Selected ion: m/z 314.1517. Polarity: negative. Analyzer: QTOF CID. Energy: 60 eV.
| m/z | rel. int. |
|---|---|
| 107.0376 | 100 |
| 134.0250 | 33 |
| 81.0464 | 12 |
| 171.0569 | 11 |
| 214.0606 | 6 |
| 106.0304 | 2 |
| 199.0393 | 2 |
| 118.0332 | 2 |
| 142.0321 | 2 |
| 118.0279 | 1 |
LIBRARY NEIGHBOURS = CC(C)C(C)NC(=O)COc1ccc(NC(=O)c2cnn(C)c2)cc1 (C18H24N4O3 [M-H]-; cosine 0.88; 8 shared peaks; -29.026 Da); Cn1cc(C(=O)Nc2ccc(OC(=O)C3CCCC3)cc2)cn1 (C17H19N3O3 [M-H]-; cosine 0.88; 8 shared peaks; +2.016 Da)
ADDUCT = [M-H]-
NEUTRAL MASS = 315.1583
FORMULA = C17H21N3O3
NAME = 4-(1-methyl-1H-pyrazole-4-amido)phenyl 2-ethylbutanoate
SMILES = CCC(CC)C(=O)Oc1ccc(NC(=O)c2cnn(C)c2)cc1
